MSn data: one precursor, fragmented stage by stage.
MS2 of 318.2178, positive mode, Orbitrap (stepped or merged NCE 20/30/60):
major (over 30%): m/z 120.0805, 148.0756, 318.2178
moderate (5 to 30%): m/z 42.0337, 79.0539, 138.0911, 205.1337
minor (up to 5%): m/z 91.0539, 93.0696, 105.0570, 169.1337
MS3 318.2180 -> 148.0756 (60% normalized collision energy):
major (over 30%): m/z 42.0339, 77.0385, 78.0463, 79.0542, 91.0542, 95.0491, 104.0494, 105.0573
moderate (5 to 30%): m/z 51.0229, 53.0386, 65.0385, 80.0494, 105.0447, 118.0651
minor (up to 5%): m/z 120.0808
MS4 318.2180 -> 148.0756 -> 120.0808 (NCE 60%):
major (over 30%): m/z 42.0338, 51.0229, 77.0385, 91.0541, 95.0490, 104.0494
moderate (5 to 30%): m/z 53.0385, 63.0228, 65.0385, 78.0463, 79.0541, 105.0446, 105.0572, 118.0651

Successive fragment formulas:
C18H28N3O2+ -(C9H18N2O)-> C9H10NO+ -(CO)-> C8H10N+
Which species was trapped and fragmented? [M+H]+
Neutral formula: C18H27N3O2
Inferred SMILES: CN(C)c1cccc(C(=O)N2CCCN(C3CCOC3)CC2)c1
